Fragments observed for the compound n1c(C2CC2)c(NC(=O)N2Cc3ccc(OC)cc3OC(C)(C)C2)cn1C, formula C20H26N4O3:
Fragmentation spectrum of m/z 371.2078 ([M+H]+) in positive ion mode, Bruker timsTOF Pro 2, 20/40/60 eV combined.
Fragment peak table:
(69.0454,3); (72.0815,3); (84.0813,4); (95.0605,3); (109.0765,2); (119.0611,2); (136.0512,36); (137.0603,25); (149.0589,6); (164.0825,98); (208.1341,14); (235.1562,14); (371.2086,100)
Ion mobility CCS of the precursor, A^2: 193.3
